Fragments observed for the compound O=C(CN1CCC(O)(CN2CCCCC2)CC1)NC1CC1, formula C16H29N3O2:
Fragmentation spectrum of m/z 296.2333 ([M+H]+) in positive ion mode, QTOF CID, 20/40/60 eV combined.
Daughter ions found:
296.2339 | 1000; 211.1454 | 579;
195.1502 | 336; 278.2235 | 319;
108.0818 | 253; 193.1344 | 239;
150.1288 | 208; 152.1441 | 186
Ion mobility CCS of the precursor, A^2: 172.2
